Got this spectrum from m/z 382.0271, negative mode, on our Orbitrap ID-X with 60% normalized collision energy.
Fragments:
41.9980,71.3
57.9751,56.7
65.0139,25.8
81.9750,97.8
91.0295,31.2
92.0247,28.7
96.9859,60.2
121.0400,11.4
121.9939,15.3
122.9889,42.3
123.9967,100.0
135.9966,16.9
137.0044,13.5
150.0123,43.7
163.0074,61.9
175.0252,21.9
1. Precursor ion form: [M-H]-
2. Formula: C13H13N5O5S2
3. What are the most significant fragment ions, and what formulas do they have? 150.0123 C6H4N3S-, 123.9967 C4H2N3S-, 122.9889 C4HN3S-, 96.9859 C3HN2S-, 81.9750 C3NS-, 65.0139 C3HN2-, 57.9751 CNS-, 41.9980 CNO-
4. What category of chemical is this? Beta lactams
5. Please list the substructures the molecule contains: carboxylic acid; amide; lactam; thioether; thiazole
6. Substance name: ceftizoxime
7. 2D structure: CON=C(C(=O)NC1C(=O)N2C(C(=O)O)=CCSC12)c1csc(N)n1
